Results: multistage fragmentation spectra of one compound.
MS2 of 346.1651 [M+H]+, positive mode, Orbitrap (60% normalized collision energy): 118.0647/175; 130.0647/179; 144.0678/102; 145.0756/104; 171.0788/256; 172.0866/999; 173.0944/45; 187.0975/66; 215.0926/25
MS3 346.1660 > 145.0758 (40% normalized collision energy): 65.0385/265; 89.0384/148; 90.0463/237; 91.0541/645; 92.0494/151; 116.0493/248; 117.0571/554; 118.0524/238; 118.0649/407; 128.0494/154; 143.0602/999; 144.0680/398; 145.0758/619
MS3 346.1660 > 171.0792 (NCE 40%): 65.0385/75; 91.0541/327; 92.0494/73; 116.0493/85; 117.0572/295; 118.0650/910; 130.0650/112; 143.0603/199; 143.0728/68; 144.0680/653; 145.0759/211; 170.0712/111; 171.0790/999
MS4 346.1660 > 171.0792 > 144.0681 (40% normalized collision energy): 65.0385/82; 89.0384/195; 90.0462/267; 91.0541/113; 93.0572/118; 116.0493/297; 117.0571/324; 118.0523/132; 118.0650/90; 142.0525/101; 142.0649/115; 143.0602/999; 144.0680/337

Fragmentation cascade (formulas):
C20H20N5O+ -(C11H11N3O)-> C9H9N2+
C20H20N5O+ -(C10H11N2O)-> C10H9N3+ -(CHN)-> C9H8N2+
FORMULA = C20H19N5O
SMILES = Cn1nccc1-c1ccc(CNC(=O)Cn2ccc3ccccc32)cn1
